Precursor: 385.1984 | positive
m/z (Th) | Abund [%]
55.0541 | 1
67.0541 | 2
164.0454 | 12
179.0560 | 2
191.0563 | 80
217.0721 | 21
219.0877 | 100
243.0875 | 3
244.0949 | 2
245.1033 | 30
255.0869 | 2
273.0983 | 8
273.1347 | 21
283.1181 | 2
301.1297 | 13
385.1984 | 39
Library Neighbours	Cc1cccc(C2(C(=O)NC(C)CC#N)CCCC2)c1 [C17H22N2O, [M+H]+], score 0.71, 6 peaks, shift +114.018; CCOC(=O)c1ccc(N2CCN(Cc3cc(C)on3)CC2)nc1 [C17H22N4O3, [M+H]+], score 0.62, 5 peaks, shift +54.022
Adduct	[M+H]+
Candidate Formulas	C19H24N6O3 (+0.4 ppm), C24H26F2O2 (+2.7 ppm), C18H37ClO2S2 (-3.2 ppm); 39 CHNOPSFCl formulas within 5 ppm
Formula	C19H24N6O3
Fragments	273.1347 C14H17N4O2+, 245.1033 C12H13N4O2+, 219.0877 C10H11N4O2+, 217.0721 C10H9N4O2+, 191.0563 C8H7N4O2+, 164.0454 C7H6N3O2+
Name	3-ethyl-2-{4-[3-(propan-2-yl)-1,2,4-oxadiazol-5-yl]piperidin-1-yl}-3H-imidazo[4,5-b]pyridine-6-carboxylic acid
Smiles	CCn1c(N2CCC(c3nc(C(C)C)no3)CC2)nc2cc(C(=O)O)cnc21
Instrument	Orbitrap ID-X
Collision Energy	NCE 20/45/60 merged
